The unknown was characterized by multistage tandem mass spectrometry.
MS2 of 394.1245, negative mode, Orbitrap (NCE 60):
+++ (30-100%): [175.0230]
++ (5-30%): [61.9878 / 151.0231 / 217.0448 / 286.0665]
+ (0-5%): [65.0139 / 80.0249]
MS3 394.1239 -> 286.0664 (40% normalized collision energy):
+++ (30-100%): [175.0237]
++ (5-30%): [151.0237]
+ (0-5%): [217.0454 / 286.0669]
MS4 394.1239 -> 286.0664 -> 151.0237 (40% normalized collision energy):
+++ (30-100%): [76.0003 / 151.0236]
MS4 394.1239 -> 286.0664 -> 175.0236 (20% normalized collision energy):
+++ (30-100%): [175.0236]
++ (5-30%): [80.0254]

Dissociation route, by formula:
C16H15F3N7O2- -(C7H8O)-> C9H7F3N7O-
Adduct	[M-H]-
Formula	C16H16F3N7O2
Smiles	Cc1nc(C(=O)NC(CO)Cc2ccccc2)nn1-c1n[nH]c(C(F)(F)F)n1
